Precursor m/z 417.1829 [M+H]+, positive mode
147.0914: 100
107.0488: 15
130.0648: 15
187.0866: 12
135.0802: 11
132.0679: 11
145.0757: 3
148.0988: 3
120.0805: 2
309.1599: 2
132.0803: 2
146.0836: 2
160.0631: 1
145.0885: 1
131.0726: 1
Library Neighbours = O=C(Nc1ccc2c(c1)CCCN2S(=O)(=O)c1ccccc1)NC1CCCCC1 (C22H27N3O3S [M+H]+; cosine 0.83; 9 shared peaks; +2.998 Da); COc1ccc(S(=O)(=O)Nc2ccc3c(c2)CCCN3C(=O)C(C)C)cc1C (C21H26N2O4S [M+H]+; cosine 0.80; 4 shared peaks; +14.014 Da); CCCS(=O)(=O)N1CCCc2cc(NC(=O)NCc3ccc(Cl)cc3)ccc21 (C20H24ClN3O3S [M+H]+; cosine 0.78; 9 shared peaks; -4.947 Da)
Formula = C22H28N2O4S
Fragments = 187.0866 C11H11N2O+, 147.0914 C9H11N2+, 135.0802 C9H11O+, 130.0648 C9H8N+, 107.0488 C7H7O+
Groups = amide, aniline nitrogen, sulfonamide, benzene ring
Name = 2-(4-ethoxyphenyl)-N-[1-(propane-1-sulfonyl)-1,2,3,4-tetrahydroquinolin-6-yl]acetamide
Smiles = CCCS(=O)(=O)N1CCCc2cc(NC(=O)Cc3ccc(OCC)cc3)ccc21
Instrument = Orbitrap ID-X
Collision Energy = NCE 60%
